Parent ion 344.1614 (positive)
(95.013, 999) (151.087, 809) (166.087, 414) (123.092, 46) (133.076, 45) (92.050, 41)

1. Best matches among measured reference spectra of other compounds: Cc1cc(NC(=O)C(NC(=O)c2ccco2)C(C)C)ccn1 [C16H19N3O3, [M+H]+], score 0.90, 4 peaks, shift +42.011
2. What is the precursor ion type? [M+H]+
3. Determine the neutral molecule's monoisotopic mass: 343.1532
4. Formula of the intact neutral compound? C18H21N3O4
5. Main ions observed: 166.087 C9H12NO2+, 151.087 C8H11N2O+, 133.076 C8H9N2+, 123.092 C7H11N2+, 95.013 C5H3O2+, 92.050 C6H6N+
6. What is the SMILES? Cc1ccc2c(n1)OCCN2C(=O)C(NC(=O)c1ccco1)C(C)C
7. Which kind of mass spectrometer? Bruker timsTOF Pro 2
8. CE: 40 eV
9. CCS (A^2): 182.9
